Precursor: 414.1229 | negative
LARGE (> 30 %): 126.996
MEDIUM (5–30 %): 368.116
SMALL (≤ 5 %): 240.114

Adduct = [M+HCOO]-
Formula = C20H20ClN3O2
Fragments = 368.116 C20H19ClN3O2-; 126.996 C6H4ClO-
Smiles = N#Cc1cccc(NCC(=O)N2CCC(Oc3ccccc3Cl)CC2)c1
Name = 3-({2-[4-(2-chlorophenoxy)piperidin-1-yl]-2-oxoethyl}amino)benzonitrile
Instrument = Bruker timsTOF Pro 2
Collision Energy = 20/40/60 eV combined
Ccs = 211.8
